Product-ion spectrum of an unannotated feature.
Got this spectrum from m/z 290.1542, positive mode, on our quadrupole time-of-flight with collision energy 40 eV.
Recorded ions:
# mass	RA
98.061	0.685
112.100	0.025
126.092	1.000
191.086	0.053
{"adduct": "[M+H]+", "formula": "C12H23N3O3S", "smiles": "CS(=O)(=O)N1CCN(CCNC(=O)C2CCC2)CC1"}
